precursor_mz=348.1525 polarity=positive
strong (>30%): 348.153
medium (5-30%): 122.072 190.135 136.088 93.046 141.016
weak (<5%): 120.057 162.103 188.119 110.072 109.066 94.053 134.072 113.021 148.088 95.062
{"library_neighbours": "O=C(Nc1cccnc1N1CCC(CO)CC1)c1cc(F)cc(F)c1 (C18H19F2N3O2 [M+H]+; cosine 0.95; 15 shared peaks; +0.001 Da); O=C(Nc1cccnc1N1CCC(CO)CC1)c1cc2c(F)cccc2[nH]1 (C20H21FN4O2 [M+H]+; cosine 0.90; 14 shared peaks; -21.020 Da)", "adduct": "[M+H]+", "formula": "C18H19F2N3O2", "fragments": "141.016 C7H3F2O+", "smiles": "O=C(Nc1cccnc1N1CCC(CO)CC1)c1cc(F)ccc1F", "instrument": "Bruker timsTOF Pro 2", "collision_energy": "20/40/60 eV combined", "ccs": "181.1"}
